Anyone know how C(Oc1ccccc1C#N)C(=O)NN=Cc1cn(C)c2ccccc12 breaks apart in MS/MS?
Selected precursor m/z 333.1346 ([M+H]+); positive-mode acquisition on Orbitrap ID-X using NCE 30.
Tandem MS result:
intense (above 30% of base peak):
157.0760,333.1345
moderate (5-30%):
156.0681,177.0658,184.0757,186.1025,202.0612,215.1056
faint (below 5%):
131.0729,132.0808,142.0527,171.0917,173.0949
